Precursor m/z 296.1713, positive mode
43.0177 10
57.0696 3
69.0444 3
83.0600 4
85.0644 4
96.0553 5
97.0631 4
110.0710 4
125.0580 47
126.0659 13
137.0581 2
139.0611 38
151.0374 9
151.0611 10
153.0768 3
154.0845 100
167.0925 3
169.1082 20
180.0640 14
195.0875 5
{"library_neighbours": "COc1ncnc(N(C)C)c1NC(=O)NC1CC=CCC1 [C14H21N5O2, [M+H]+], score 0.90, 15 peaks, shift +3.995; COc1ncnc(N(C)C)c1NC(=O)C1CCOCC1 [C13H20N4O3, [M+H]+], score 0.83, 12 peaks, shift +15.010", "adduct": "[M+H]+", "formula": "C13H21N5O3", "precursor_ion": "C13H22N5O3+", "fragments": "180.0640 C7H8N4O2+, 169.1082 C7H13N4O+, 154.0845 C6H10N4O+, 151.0611 C6H7N4O+, 139.0611 C5H7N4O+, 126.0659 C5H8N3O+, 125.0580 C5H7N3O+, 43.0177 C2H3O+", "smiles": "COc1ncnc(N(C)C)c1NC(=O)NC1(C)CCOC1", "instrument": "Orbitrap ID-X", "collision_energy": "60% (normalized)"}
